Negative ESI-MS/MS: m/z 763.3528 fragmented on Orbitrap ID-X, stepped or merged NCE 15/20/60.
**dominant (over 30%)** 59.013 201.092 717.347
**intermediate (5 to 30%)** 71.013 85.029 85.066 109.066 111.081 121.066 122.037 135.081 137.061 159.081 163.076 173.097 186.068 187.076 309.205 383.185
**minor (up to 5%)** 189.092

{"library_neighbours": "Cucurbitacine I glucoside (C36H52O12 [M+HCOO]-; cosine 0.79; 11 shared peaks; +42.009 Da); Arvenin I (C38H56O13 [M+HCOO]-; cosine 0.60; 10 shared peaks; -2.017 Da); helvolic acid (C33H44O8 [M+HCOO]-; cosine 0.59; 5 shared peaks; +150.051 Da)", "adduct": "[M+HCOO]-", "formula": "C38H54O13", "fragments": "717.347 C38H53O13-, 201.092 C13H13O2-, 187.076 C12H11O2-, 137.061 C8H9O2-, 59.013 C2H3O2-", "diagnostic_ions": "59.013 = acetate or sugar cross-ring ion", "np_class": "Terpenoids > Triterpenoids > Cucurbitane triterpenoids", "smiles": "CC(=O)OC(C)(C)C=CC(=O)C(C)(O)C1C(O)CC2(C)C3CC=C4C(C=C(OC5OC(CO)C(O)C(O)C5O)C(=O)C4(C)C)C3(C)C(=O)CC12C", "reported_from": "Citrullus colocynthis, Citrullus lanatus"}
